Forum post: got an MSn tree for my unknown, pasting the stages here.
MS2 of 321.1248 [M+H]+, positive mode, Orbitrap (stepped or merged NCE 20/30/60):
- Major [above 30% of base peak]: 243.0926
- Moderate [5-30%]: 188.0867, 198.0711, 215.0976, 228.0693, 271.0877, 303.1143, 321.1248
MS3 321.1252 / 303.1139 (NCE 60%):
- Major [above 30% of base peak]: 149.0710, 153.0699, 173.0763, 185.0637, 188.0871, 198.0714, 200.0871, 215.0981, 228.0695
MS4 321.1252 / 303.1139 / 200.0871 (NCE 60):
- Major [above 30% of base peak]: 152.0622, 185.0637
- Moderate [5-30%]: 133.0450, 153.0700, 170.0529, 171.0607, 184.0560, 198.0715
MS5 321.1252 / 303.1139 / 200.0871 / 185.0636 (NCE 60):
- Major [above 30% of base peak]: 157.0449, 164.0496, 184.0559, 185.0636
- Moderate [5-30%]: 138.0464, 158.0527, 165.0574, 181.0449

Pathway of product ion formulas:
C16H18FN2O4+, minus H2O gives C16H16FN2O3+
What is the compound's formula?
C16H17FN2O4
Structure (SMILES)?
COC(=O)C1C(c2cccc(F)c2)c2c([nH][nH]c2=O)CC1(C)O
